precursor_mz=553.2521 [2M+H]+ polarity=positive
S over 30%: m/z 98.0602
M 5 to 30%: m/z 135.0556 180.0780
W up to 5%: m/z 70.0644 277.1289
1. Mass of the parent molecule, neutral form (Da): 276.1222
2. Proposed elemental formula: C13H16N4O3
3. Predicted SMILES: CN1CC(NC(=O)c2cc(=O)[nH]c(C3CC3)n2)CC1=O
4. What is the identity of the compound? 2-cyclopropyl-N-[(3S)-1-methyl-5-oxopyrrolidin-3-yl]-6-oxo-1,6-dihydropyrimidine-4-carboxamide
5. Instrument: Bruker timsTOF Pro 2
6. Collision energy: 60 eV
7. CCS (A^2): 226.4
